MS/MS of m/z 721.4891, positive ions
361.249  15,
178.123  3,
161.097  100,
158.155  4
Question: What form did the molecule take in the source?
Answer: [2M+H]+
Question: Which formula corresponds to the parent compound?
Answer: C21H32N2O3
Question: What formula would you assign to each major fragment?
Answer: 361.249 C21H33N2O3+; 161.097 C11H13O+; 158.155 C9H20NO+
Question: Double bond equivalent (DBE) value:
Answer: 7
Question: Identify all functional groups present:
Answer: methoxy; urea; benzene ring
Question: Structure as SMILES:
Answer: COc1ccc(C(NC(=O)NC2CCC(OC(C)C)CC2)C2CC2)cc1
Question: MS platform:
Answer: Bruker timsTOF Pro 2
Question: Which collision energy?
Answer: 40 eV
Question: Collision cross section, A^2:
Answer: 287.9
